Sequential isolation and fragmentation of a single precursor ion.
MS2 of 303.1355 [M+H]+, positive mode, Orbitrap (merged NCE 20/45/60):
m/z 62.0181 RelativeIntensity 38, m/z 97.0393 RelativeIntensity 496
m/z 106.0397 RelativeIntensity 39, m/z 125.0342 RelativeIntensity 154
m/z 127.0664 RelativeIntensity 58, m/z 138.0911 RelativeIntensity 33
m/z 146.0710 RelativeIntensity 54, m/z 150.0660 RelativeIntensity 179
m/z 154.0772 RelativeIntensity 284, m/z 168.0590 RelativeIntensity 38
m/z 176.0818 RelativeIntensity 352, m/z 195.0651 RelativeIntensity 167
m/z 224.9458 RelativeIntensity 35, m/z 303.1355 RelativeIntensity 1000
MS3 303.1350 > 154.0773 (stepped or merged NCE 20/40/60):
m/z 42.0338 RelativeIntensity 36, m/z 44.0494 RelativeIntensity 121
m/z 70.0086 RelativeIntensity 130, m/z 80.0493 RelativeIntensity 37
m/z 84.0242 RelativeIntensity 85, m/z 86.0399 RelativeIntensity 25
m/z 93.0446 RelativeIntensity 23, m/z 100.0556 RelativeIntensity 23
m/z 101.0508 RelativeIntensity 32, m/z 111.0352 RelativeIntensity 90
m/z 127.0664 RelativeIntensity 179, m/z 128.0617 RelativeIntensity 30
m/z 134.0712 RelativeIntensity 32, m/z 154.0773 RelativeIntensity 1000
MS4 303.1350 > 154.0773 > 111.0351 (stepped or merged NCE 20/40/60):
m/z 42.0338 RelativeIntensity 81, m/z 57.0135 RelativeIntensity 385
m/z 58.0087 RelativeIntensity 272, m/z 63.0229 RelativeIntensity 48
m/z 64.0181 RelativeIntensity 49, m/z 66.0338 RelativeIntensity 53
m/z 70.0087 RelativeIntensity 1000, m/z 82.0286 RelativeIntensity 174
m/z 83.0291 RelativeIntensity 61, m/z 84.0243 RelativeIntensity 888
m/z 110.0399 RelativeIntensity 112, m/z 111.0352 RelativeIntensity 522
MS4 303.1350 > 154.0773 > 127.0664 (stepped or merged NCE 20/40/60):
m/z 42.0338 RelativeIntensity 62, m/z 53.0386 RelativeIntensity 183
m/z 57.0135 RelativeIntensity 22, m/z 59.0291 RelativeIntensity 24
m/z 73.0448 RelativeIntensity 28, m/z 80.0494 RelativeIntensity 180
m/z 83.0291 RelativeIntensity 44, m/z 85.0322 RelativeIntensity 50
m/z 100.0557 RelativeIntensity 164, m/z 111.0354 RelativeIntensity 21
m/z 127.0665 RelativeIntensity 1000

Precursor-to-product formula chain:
C14H16FN6O+ -(C7H7N3O)-> C7H9FN3+ -(C2H5N)-> C5H4FN2+
C14H16FN6O+ -(C7H7N3O)-> C7H9FN3+ -(CHN)-> C6H8FN2+
1. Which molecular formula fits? C14H15FN6O
2. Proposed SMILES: Cc1ncnc(N2CCN(C(=O)c3cnccn3)CC2)c1F
